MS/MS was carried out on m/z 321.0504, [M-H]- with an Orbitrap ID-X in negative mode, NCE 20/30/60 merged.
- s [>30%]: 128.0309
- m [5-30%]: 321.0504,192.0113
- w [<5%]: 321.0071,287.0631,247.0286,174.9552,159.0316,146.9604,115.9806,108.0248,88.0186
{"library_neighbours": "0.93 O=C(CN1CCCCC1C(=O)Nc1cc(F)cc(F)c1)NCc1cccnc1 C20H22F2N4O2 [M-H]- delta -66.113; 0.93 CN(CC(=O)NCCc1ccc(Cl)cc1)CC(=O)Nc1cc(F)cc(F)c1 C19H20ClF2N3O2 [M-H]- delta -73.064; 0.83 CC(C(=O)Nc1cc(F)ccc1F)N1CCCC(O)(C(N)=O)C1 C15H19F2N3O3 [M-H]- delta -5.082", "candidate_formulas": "C10H7FN8O4 (+0.8 ppm), C8H15ClF3N4O2P (+1.1 ppm), C13H14F3O4P (-1.6 ppm), C15H12F2N2O2S (-3.3 ppm); 50 CHNOPSFCl formulas within 5 ppm", "formula": "C15H12F2N2O2S", "fragments": "192.0113 C9H6NO2S-, 128.0309 C6H4F2N-, 108.0248 C6H3FN-", "smiles": "Fc1cc(F)cc(NC(=S)NCc2ccc3c(c2)OCO3)c1"}
